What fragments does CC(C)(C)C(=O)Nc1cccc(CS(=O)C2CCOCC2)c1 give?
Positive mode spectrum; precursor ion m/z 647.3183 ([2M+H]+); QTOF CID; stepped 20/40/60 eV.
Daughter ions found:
picco 190.1232 int. 100
picco 222.0948 int. 4
picco 240.1056 int. 28
picco 324.1630 int. 94
